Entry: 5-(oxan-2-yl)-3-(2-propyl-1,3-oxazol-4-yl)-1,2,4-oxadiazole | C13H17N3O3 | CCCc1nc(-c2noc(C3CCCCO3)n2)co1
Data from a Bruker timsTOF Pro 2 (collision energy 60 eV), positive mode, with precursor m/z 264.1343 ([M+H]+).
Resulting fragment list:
m/z	Abund (%)
123.0430	18
108.0316	11
94.0657	4
85.0655	100
83.0255	6
82.0160	6
80.0506	3
80.0374	2
78.0359	2
77.0401	8
70.0665	5
67.0549	60
65.0392	7
